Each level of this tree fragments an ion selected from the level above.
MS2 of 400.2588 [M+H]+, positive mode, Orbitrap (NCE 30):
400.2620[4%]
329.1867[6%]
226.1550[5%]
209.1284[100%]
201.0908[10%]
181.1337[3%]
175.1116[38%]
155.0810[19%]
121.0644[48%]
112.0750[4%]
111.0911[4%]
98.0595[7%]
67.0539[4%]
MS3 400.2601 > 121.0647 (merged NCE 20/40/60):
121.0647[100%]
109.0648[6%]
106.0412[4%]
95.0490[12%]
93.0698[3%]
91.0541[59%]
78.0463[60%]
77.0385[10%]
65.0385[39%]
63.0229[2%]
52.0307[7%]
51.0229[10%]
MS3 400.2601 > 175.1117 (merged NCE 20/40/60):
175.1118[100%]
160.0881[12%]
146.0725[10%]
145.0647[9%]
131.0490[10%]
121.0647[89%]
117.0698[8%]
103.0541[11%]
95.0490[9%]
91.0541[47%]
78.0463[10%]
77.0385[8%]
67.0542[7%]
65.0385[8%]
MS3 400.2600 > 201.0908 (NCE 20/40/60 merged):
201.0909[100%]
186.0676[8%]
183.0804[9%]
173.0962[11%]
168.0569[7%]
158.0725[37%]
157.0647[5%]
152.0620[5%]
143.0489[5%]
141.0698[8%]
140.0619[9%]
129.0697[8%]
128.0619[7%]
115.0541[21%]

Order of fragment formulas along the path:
C23H34N3O3+ -(C15H25N3O2)-> C8H9O+
C23H34N3O3+ -(C11H19N3O2)-> C12H15O+
C23H34N3O3+ -(C10H21N3O)-> C13H13O2+
What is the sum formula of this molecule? C23H33N3O3
Q: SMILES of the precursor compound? COc1cccc(CC(NC(=O)C2CCCN(C(=O)N3CCCC3)C2)C2CC2)c1
